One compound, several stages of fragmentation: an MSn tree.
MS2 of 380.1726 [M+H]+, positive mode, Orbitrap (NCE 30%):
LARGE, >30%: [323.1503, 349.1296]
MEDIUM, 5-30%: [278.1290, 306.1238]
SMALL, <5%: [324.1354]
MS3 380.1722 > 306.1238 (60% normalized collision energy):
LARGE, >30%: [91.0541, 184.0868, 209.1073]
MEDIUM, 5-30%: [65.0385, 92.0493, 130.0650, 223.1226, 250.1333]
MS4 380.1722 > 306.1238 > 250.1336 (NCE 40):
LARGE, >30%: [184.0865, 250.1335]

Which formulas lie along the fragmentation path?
C20H22N5O3+ -(C2H6N2O)-> C18H16N3O2+ -(C2O2)-> C16H16N3+
{"formula": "C20H21N5O3", "smiles": "c1cc(C)cc(-c2cc3n(CC(=O)NC(=O)NC)c4c(c(=O)n3n2)CCC4)c1"}
